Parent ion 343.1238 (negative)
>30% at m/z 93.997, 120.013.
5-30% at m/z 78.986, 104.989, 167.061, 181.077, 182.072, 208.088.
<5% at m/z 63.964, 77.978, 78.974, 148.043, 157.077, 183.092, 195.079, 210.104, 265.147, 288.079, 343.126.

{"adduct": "[M-H]-", "formula": "C17H20N4O2S", "precursor_ion": "C17H19N4O2S-", "fragments": "208.088 C13H10N3-, 182.072 C11H8N3-, 120.013 C3H6NO2S-, 93.997 CH4NO2S-, 78.986 CH3O2S-", "rdbe": "10", "smiles": "Cc1cccc2c(N3CCC(NS(C)(=O)=O)CC3)c(C#N)cnc12", "instrument": "Bruker timsTOF Pro 2", "collision_energy": "40 eV", "ccs": "186.3"}
